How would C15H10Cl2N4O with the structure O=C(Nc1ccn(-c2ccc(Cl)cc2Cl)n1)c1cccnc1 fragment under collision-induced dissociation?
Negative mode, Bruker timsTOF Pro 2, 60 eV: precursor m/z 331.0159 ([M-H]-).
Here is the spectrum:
- s [over 30%]: 146.036, 139.030, 78.035
- m [5 to 30%]: 189.010, 184.967, 175.006, 172.993, 159.971, 138.022, 137.014, 108.020, 103.031
- w [up to 5%]: 288.995, 210.981
